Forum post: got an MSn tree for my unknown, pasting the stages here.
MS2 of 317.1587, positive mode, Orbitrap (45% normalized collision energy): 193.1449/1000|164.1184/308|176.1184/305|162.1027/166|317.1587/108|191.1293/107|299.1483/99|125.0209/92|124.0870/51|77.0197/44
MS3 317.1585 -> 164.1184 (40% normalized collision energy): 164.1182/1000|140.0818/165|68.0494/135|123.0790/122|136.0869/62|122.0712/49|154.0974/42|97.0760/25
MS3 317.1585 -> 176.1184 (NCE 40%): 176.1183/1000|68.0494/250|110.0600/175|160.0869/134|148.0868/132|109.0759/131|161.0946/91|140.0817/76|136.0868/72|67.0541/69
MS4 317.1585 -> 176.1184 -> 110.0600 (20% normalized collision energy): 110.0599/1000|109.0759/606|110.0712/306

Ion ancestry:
C14H20F3N4O+ -(C5H6F3NO)-> C9H14N3+
C14H20F3N4O+ -(C4H6F3NO)-> C10H14N3+
Q: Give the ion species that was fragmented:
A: [M+H]+
Q: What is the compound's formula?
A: C14H19F3N4O
Q: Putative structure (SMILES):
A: O=C(CCC(F)(F)F)N1CCCC(c2n[nH]c(C3CC3)n2)C1
